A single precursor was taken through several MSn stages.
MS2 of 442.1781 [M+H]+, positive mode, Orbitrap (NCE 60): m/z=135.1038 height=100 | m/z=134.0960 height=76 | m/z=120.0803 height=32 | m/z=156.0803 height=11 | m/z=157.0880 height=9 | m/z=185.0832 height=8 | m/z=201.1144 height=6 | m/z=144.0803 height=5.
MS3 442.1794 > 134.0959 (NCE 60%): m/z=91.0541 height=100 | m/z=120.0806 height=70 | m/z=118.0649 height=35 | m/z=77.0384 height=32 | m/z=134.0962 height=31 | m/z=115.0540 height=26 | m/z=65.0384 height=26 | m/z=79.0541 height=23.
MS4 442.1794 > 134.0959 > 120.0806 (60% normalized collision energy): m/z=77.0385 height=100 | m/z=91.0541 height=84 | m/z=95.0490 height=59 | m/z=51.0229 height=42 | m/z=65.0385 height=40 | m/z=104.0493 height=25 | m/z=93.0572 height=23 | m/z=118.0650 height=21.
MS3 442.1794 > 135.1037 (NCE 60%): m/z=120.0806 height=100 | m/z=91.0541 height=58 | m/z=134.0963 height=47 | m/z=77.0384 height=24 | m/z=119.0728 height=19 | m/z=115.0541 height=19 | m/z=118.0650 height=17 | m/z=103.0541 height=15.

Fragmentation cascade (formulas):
C23H28N3O4S+ -(C14H16N2O4S)-> C9H12N+ -(CH2)-> C8H10N+
C23H28N3O4S+ -(C14H15N2O4S)-> C9H13N+
1. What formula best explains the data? C23H27N3O4S
2. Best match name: N-(3-ETHYL-4-{4-METHYL-3-[(2,4,6-TRIMETHYLPHENYL)SULFAMOYL]PHENYL}-1,2-OXAZOL-5-YL)ACETAMIDE
3. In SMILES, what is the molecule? c1(-c2ccc(C)c(S(=O)(=O)Nc3c(C)cc(C)cc3C)c2)c(CC)noc1NC(C)=O
